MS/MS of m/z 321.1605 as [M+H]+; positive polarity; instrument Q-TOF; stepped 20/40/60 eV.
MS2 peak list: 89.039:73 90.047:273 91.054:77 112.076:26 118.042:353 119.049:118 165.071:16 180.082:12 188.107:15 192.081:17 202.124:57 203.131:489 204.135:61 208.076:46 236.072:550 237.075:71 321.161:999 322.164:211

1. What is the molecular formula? C20H20N2O2
2. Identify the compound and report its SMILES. N#Cc1ccccc1OCc1cccc(C(=O)N2CCCCC2)c1
